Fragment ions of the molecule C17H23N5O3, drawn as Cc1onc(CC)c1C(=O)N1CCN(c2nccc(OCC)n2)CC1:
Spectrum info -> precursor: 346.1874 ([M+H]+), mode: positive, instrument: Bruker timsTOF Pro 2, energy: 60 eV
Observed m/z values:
strong (>30%): 68.013 [C3H2NO+]
medium (5-30%): 96.045 [C5H6NO+] 138.064
weak (<5%): 82.029 [C4H4NO+]
CCS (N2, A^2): 183.4
